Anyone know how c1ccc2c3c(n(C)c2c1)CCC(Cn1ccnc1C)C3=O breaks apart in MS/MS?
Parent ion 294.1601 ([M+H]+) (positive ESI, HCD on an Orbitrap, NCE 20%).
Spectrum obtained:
strong (>30%): 212.1073 294.1606
medium (5-30%): 170.0966 184.1122
